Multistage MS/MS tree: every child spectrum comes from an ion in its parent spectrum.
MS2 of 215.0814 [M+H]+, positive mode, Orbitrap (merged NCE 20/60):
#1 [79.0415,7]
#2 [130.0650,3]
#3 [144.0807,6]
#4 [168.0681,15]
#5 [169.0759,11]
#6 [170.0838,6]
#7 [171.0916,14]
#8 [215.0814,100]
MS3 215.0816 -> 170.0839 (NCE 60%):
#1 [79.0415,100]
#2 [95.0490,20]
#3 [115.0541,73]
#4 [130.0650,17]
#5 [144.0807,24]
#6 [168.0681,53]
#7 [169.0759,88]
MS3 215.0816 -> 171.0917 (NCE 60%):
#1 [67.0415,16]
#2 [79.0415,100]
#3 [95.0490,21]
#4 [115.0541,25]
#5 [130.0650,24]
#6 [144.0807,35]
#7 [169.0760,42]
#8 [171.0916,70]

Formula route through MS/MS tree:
C12H11N2O2+ -(CHO2)-> C11H10N2+
C12H11N2O2+ -(CO2)-> C11H11N2+
What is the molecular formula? C12H10N2O2. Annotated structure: O=C(O)c1cccc(Nc2ccncc2)c1.
